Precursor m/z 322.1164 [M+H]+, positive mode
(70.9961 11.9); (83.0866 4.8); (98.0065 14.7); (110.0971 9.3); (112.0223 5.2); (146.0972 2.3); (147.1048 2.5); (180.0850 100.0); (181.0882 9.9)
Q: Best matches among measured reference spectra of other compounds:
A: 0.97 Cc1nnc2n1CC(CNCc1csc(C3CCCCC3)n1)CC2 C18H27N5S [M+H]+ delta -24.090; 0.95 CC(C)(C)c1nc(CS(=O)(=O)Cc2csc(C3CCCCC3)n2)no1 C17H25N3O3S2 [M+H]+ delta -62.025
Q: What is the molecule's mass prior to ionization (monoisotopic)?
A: 321.1082
Q: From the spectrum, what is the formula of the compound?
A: C14H19N5S2
Q: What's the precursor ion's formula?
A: C14H20N5S2+
Q: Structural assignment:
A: Nc1cc(N)nc(SCc2csc(C3CCCCC3)n2)n1
Q: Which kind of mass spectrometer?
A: Bruker timsTOF Pro 2
Q: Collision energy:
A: 40 eV
Q: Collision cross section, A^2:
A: 174.1
